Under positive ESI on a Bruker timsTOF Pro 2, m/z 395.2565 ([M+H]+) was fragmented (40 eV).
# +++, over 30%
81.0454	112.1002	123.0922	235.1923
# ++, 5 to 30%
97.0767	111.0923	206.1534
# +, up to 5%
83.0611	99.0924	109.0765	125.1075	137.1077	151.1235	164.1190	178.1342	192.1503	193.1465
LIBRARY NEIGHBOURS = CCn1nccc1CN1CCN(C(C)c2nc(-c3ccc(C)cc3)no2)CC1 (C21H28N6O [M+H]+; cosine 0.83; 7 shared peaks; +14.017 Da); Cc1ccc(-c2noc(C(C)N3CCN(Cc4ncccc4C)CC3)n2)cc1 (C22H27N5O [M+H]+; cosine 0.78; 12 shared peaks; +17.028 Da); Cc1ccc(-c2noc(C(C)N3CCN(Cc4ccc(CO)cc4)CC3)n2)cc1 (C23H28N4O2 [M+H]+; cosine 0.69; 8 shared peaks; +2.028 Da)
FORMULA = C22H30N6O
SMILES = Cc1ccc(-c2noc(C(C)N3CCN(Cc4ccn(C(C)C)n4)CC3)n2)cc1
